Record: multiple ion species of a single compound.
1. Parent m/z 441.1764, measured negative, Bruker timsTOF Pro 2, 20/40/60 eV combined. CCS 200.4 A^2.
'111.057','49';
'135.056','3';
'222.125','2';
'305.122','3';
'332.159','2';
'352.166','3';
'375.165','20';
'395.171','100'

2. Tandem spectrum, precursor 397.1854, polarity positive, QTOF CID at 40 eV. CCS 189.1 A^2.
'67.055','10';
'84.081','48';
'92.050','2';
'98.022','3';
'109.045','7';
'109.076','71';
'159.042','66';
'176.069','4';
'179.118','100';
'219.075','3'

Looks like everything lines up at 396.1782 from 441.1764 as [M+HCOO]-; 396.1781 from 397.1854 as [M+H]+ neutral.
Molecular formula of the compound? C19H23F3N4O2. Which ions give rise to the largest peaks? from the [M+H]+ precursor, 179.118 C10H15N2O+; 159.042 C8H6F3+; 109.076 C6H9N2+; 84.081 C5H10N+; 67.055 C5H7+. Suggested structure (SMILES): CC(C)c1nc(C2(NC(=O)NC(c3ccccc3)C(F)(F)F)CCCC2)no1.
